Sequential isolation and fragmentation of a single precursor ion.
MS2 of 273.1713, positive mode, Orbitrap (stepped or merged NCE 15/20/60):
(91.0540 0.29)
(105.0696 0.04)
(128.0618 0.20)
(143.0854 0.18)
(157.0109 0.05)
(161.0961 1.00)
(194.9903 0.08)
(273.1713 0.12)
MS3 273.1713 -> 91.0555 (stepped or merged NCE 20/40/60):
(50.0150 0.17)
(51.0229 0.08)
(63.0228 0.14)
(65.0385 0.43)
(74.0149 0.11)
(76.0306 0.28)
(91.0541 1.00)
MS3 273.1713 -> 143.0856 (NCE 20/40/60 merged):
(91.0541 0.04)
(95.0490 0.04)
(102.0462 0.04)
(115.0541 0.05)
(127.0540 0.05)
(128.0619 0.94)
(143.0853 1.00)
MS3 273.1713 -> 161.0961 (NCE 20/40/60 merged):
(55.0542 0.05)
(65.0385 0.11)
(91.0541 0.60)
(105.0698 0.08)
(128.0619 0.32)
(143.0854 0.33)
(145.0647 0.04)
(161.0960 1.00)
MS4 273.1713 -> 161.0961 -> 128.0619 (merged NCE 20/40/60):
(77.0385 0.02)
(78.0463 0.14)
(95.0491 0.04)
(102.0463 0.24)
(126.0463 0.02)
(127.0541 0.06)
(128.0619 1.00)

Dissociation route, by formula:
C15H21N4O+ -(C4H10N4O)-> C11H11+
C15H21N4O+ -(C4H8N4)-> C11H13O+ -(CH5O)-> C10H8+
1. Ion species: [M+H]+
2. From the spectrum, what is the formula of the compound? C15H20N4O
3. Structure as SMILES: CN(Cc1ncn[nH]1)C(=O)c1ccccc1C(C)(C)C
